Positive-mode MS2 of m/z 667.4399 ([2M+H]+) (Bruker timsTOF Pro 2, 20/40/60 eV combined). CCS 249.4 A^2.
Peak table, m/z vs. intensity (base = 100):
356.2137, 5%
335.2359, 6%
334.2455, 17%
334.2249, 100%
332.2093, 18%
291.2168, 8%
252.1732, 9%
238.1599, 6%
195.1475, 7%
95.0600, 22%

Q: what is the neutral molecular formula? C17H27N5O2. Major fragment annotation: 334.2249 C17H28N5O2+, 332.2093 C17H26N5O2+, 95.0600 C5H7N2+. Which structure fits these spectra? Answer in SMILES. Cn1cc(CNC(=O)N2CCC(CC(=O)N3CCCC3)CC2)cn1. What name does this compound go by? N-[(1-methyl-1H-pyrazol-4-yl)methyl]-4-[2-oxo-2-(pyrrolidin-1-yl)ethyl]piperidine-1-carboxamide.
